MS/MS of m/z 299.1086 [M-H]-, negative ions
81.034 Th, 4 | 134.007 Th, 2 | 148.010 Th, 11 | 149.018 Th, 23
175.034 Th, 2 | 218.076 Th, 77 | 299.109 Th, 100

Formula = C14H16N6S
Precursor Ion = C14H15N6S-
Fragments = 218.076 C11H12N3S-; 149.018 C7H5N2S-; 148.010 C7H4N2S-; 81.034 C3H3N3-
Groups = tertiary amine, benzene ring, piperazine, thiazole
Smiles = c1ccc2sc(N3CCN(Cc4nc[nH]n4)CC3)nc2c1
Name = 2-{4-[(1H-1,2,4-triazol-3-yl)methyl]piperazin-1-yl}-1,3-benzothiazole
Instrument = Bruker timsTOF Pro 2
Collision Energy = 20/40/60 eV combined
Ccs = 176.8
